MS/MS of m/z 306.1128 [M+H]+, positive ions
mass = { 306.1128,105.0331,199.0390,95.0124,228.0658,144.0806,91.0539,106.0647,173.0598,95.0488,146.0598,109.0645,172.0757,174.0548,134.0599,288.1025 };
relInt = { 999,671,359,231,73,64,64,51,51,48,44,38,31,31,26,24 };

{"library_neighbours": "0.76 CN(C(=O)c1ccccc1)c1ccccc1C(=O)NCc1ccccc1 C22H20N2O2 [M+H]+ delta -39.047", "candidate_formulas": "C19H15NO3 (+1.1 ppm), C7H18F2N5O4P (-3.0 ppm), C9H21F2N3O2S2 (+3.9 ppm); 22 CHNOPSFCl formulas within 5 ppm", "formula": "C19H15NO3", "fragments": "199.0390 C12H7O3+, 105.0331 C7H5O+, 95.0124 C5H3O2+", "diagnostic_ions": "105.0331 = benzoyl", "groups": "amide, ketone, benzene ring, furan", "smiles": "Cc1cccc(NC(=O)c2ccc(C(=O)c3ccccc3)o2)c1", "instrument": "Orbitrap ID-X", "collision_energy": "merged NCE 20/45/60"}
